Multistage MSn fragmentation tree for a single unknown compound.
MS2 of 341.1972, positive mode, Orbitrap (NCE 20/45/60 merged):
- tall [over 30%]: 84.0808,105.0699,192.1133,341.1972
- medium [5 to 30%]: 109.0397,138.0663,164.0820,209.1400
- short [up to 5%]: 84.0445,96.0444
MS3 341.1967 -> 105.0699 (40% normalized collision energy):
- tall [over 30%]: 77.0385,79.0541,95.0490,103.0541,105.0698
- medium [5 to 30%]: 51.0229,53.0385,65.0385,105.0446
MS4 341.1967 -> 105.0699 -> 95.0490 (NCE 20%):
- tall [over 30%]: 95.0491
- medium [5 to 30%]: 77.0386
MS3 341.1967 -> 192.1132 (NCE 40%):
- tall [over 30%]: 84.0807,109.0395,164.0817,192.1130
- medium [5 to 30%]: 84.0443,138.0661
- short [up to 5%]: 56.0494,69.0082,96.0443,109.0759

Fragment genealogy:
C19H25N4O2+ -(C11H16N4O2)-> C8H9+
C19H25N4O2+ -(C9H11NO)-> C10H14N3O+
Identify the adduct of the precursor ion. [M+H]+. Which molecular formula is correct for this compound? C19H24N4O2. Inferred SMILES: Cc1ccc(CC(=O)NC2CCCN(c3nc(C)cc(=O)[nH]3)C2)cc1.
